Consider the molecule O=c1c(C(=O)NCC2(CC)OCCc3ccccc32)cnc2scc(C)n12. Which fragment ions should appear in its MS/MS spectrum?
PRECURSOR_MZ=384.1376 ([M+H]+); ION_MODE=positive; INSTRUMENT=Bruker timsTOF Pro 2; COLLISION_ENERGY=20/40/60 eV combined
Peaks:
high (over 30%): 125.0173 [C5H5N2S+]; 193.0072 [C8H5N2O2S+] | mid (5 to 30%): 129.0703 [C10H9+]; 157.1017 [C12H13+]; 175.1122 [C12H15O+]; 210.0336; 384.1379 [C20H22N3O3S+] | low (up to 5%): 98.0064; 128.0624 [C10H8+]; 142.0780 [C11H10+]; 174.1281 [C12H16N+]
CCS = 187.1
